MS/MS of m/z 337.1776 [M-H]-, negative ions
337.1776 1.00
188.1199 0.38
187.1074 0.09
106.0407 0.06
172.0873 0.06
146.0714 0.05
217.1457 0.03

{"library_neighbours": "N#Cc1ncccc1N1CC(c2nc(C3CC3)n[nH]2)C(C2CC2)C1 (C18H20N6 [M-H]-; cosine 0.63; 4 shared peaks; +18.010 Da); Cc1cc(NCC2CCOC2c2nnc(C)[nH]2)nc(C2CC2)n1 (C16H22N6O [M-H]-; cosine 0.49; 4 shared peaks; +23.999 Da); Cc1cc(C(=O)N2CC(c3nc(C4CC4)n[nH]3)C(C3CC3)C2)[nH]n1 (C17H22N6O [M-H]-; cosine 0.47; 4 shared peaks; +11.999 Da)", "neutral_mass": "338.1855", "candidate_formulas": "C18H22N6O (-1.9 ppm), C15H23FN6O2 (-5.3 ppm), C18H27FN2OS (+6.1 ppm), C21H26N2S (+9.5 ppm); 34 CHNOPSFCl formulas within 10 ppm", "formula": "C18H22N6O", "fragments": "188.1199 C11H14N3-, 172.0873 C10H10N3-, 146.0714 C8H8N3-, 106.0407 C5H4N3-", "groups": "amide; pyrrolidine; pyrimidine", "smiles": "Cc1ncncc1C(=O)N1CC(c2nc(C3CC3)n[nH]2)C(C2CC2)C1", "instrument": "Bruker timsTOF Pro 2", "collision_energy": "20/40/60 eV combined", "ccs": "195.7"}
